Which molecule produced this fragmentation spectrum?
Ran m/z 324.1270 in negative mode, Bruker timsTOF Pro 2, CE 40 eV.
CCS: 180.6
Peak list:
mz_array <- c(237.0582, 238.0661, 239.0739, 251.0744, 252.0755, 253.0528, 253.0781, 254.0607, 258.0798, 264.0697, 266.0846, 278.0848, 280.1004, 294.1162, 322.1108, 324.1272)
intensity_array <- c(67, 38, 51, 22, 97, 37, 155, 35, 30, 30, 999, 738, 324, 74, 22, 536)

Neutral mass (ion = [M-H]-): 324.1270 + 1.0073 = 325.1343 Da.
Of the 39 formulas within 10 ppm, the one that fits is C17H16FN5O (+1.2 ppm, RDBE 12).
Identify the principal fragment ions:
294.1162 C16H13FN5-, loss of formaldehyde (CH2O)
280.1004 C15H11FN5-, loss of C2H4O
278.0848 C15H9FN5-, loss of C2H6O
266.0846 C14H9FN5-, loss of C3H6O
237.0582 C13H6FN4-, loss of morpholine (C4H9NO)
Cleavage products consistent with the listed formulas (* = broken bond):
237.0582 *c1ccc(Nc2ncnc3ccc(F)cc23)cn1
Best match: c1cc(N2CCOCC2)ncc1Nc1ncnc2ccc(F)cc12 [C17H16FN5O]
